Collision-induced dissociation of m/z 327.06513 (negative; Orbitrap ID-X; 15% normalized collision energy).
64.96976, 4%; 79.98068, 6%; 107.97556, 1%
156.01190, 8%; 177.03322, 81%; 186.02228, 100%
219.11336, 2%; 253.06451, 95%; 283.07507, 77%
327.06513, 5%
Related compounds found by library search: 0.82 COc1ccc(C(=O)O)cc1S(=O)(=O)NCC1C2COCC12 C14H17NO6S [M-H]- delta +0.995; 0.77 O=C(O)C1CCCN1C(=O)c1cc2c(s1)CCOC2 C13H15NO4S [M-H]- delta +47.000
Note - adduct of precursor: [M-H]-
Uncharged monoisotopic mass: 328.0729
Which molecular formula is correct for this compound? C13H16N2O6S
Formula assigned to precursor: C13H15N2O6S-
From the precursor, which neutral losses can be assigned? CO2 (carbon dioxide) to 283.07507
Anyone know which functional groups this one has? carboxylic acid; lactam; methoxy; sulfonamide; benzene ring
Structure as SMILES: COc1ccc(S(=O)(=O)NC2CC(=O)N(C)C2)cc1C(=O)O
